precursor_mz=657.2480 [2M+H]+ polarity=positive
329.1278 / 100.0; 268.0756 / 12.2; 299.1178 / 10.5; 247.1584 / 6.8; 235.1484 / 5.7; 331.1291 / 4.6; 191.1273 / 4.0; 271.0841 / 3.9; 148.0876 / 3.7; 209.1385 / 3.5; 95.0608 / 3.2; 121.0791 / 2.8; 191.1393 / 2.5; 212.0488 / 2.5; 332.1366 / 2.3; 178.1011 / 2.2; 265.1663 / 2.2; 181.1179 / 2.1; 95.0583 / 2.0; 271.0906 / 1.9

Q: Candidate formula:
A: C13H20N4O4S
Q: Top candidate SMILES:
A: CNC(=O)C1CN(S(=O)(=O)C2COC2)CC1c1cnn(C)c1
Q: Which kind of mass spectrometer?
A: Bruker timsTOF Pro 2
Q: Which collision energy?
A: 20/40/60 eV combined
Q: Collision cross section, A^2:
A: 242.6
